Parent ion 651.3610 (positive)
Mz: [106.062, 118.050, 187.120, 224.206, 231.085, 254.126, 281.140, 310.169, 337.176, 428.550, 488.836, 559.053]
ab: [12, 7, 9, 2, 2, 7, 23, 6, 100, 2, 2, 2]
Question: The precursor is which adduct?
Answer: [2M+Na]+
Question: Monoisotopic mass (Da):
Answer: 314.1855
Question: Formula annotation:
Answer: C16H22N6O
Question: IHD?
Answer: 9
Question: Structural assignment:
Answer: Cn1ccc(CC(=O)N2CCCC2Cn2cc(C3CC3)nn2)n1
Question: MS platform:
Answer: Bruker timsTOF Pro 2
Question: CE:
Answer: 60 eV
Question: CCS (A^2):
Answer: 241.7
